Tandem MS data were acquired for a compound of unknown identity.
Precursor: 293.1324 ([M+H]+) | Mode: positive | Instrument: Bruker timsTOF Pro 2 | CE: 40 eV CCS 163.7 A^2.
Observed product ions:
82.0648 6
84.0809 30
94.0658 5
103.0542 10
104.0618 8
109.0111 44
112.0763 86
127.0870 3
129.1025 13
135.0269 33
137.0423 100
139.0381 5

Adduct [M+H]+ -> M = 293.1324 - 1.0073 = 292.1251 Da
Searched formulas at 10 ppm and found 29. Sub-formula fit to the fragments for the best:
C8H20N8S2 -0.4 ppm, 56%
C12H21FN2O3S -1.9 ppm, 86%
C15H20N2O2S +2.0 ppm, 99%
C8H17FN8OS +7.2 ppm, 99%
Result: C15H20N2O2S (+2.0 ppm, RDBE 7). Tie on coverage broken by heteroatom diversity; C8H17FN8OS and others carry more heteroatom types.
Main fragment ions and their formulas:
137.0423 C8H9S+, loss of C7H12N2O2
135.0269 C8H7S+, loss of C7H14N2O2
129.1025 C6H13N2O+, loss of C9H8OS
127.0870 C6H11N2O+, loss of C9H10OS
112.0763 C6H10NO+, loss of C9H11NOS
109.0111 C6H5S+, loss of C9H16N2O2
94.0658 C6H8N+, loss of C9H13NO2S
84.0809 C5H10N+, loss of C10H11NO2S; tetrahydropyridinium (piperidine type)
82.0648 C5H8N+, loss of C10H13NO2S
Pretty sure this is 1-[2-(phenylsulfanyl)propanoyl]piperidine-4-carboxamide, C15H20N2O2S, SMILES CC(Sc1ccccc1)C(=O)N1CCC(C(N)=O)CC1.
